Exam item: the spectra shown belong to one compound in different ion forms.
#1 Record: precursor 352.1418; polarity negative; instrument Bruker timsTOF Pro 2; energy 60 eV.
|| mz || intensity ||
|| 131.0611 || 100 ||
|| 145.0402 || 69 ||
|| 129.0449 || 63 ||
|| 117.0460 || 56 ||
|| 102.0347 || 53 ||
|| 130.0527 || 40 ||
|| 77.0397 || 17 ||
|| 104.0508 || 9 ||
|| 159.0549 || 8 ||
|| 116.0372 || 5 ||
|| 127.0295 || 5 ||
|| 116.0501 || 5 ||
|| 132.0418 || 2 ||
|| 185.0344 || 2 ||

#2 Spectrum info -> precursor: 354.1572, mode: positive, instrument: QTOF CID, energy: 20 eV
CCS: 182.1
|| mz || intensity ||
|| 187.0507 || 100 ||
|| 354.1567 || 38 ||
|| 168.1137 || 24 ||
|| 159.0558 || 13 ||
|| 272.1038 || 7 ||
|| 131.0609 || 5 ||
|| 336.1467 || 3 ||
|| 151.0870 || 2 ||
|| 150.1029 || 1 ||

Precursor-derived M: 353.1491 from 352.1418 as [M-H]-, 353.1499 from 354.1572 as [M+H]+.
{"formula": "C18H19N5O3", "fragments": "from the [M-H]- precursor, 145.0402 C8H5N2O-, 131.0611 C8H7N2-, 129.0449 C8H5N2-, 117.0460 C7H5N2-, 102.0347 C7H4N-", "smiles": "Cn1nccc1C1OCCC1NC(=O)Cn1c(=O)cnc2ccccc21"}
